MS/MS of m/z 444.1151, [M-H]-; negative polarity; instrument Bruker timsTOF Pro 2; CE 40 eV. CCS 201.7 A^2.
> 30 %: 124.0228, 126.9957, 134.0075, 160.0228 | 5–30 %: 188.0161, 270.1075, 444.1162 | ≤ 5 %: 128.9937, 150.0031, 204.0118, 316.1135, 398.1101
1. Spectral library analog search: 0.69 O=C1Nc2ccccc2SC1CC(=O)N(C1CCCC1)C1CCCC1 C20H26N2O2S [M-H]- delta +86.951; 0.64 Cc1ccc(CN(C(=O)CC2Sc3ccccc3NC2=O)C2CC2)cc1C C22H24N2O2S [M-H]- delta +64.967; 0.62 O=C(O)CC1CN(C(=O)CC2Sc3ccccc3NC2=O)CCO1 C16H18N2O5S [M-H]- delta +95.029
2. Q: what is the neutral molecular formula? C22H24ClN3O3S
3. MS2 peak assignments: 270.1075 C15H16N3S-, 160.0228 C9H6NS-, 134.0075 C7H4NS-, 126.9957 C6H4ClO-, 124.0228 C6H6NS-
4. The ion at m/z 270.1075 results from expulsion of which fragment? C7H7ClO3
5. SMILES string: O=C1Nc2ccccc2SC1CC(=O)N1CCN(CCOc2ccccc2Cl)CC1
